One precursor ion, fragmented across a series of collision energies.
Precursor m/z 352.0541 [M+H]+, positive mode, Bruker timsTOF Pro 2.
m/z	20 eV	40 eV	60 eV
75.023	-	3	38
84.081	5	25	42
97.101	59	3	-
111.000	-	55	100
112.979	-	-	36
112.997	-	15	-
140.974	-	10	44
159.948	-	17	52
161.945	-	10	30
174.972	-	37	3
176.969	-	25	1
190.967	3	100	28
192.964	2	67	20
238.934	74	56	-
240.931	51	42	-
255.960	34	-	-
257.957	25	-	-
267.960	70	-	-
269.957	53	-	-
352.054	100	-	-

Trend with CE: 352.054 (C14H20Cl2NO3S+) dominant early, 111.000 (C6H4Cl+) dominant late.
{"formula": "C14H19Cl2NO3S", "smiles": "CCC1CCCCN1S(=O)(=O)c1ccc(Cl)c(Cl)c1OC"}
